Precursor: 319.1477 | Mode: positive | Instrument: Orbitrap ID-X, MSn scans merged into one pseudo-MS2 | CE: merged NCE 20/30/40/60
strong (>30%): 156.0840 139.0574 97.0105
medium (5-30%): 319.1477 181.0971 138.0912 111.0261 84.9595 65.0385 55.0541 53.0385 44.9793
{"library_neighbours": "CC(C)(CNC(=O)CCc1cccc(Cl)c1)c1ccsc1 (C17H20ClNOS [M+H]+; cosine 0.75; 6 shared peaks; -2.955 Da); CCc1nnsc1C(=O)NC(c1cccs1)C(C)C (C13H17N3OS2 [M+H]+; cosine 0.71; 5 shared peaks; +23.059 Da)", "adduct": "[M+H]+", "formula": "C17H22N2O2S", "smiles": "CCOc1ccc(NC(=O)NCC(C)(C)c2ccsc2)cc1"}
